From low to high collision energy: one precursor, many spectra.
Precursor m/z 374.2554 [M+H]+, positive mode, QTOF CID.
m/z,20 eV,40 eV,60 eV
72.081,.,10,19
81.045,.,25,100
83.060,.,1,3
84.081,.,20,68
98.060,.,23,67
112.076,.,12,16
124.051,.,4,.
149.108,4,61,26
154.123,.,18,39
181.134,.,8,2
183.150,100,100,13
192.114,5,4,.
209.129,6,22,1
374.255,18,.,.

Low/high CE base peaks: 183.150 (C10H19N2O+) / 81.045 (C4H5N2+).
Formula: C20H31N5O2
Smiles: O=C(NCc1ccn(C2CCCC2)n1)N1CCCC(C(=O)N2CCCC2)C1
